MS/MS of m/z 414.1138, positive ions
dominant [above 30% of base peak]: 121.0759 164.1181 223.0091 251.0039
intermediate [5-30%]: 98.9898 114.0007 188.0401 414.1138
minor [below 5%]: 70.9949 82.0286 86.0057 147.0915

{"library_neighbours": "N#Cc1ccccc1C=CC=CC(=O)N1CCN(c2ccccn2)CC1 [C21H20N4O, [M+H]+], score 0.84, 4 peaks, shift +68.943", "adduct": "[M+H]+", "formula": "C20H20ClN5OS", "precursor_ion": "C20H21ClN5OS+", "smiles": "O=C(Cc1csc(Nc2cccc(Cl)c2)n1)N1CCN(c2ccccn2)CC1", "instrument": "Orbitrap ID-X", "collision_energy": "stepped or merged NCE 20/30/60"}
